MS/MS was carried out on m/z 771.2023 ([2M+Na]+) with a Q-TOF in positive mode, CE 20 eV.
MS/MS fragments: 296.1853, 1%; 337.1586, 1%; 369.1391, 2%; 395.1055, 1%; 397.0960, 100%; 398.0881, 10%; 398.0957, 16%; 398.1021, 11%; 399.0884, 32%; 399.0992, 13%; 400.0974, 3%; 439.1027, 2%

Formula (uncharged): C16H23ClN2O4S. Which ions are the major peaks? 397.0960 C16H23ClN2NaO4S+.
